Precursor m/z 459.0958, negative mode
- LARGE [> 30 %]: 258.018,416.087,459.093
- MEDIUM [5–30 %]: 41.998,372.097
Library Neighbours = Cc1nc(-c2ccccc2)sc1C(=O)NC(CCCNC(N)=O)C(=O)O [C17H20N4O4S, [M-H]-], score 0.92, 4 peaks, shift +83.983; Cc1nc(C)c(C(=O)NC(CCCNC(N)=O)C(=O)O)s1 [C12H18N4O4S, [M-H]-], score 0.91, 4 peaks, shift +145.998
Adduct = [M-H]-
Neutral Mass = 460.1028
Candidate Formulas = C18H19F3N4O5S (+0.5 ppm), C11H27F2N4O7PS2 (+0.9 ppm), C12H23F2N8O3PS2 (-2.1 ppm), C15H26ClN2O10P (+3.7 ppm); 195 CHNOPSFCl formulas within 5 ppm
Formula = C18H19F3N4O5S
Diagnostic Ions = 41.998 = cyanate
Smiles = Cc1nc(-c2ccc(OC(F)(F)F)cc2)sc1C(=O)NC(CCCNC(N)=O)C(=O)O
Instrument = Orbitrap ID-X
Collision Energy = NCE 20%
